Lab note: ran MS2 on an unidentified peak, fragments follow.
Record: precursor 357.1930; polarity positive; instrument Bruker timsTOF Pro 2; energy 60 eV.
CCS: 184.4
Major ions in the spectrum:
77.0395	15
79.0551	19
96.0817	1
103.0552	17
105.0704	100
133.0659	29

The [M+H]+ assignment implies a neutral mass of 357.1930 - 1.0073 = 356.1857 Da.
The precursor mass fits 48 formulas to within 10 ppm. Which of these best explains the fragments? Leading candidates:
C12H24N10OS +0.6 ppm, 100%
C16H25FN4O4 -0.7 ppm, 100%
C17H29N2O4P -2.2 ppm, 100%
C19H24N4O3 +2.5 ppm, 100%
Candidates C19H24N4O3 and C12H24N10OS share identical fragment coverage; final call C19H24N4O3 (+2.5 ppm, RDBE 10).
Annotated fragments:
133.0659 C9H9O+, loss of C10H16N4O2
105.0704 C8H9+, loss of C11H16N4O3
103.0552 C8H7+, loss of C11H18N4O3
79.0551 C6H7+, loss of C13H18N4O3
77.0395 C6H5+, loss of C13H20N4O3; phenyl
Fragment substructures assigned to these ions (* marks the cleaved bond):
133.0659 *C(=O)c1cc(C)ccc1C
105.0704 *c1cc(C)ccc1C
103.0552 *c1cc(C)ccc1C
Annotation: Cc1ccc(C)c(C(=O)NC2CCCCN(Cc3nc(C)no3)C2=O)c1, C19H24N4O3
